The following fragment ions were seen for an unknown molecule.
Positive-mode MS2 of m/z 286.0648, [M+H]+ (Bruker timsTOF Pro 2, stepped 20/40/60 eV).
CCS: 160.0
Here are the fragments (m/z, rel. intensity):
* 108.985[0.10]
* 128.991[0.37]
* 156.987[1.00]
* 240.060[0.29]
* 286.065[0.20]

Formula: C13H13ClFNO3
Name: 1-(5-chloro-2-fluorobenzoyl)-3-methylpyrrolidine-3-carboxylic acid
Smiles: CC1(C(=O)O)CCN(C(=O)c2cc(Cl)ccc2F)C1
